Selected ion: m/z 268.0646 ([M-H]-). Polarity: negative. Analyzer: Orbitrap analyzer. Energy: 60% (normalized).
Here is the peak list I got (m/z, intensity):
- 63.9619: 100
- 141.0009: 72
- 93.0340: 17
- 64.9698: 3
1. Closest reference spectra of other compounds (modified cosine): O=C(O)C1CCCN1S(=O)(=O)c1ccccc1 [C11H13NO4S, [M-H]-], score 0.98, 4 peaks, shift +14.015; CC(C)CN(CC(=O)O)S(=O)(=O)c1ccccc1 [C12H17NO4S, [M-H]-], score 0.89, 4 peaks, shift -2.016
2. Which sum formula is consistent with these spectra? C12H15NO4S
3. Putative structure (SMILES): O=C(O)C1CCCCN1S(=O)(=O)c1ccccc1
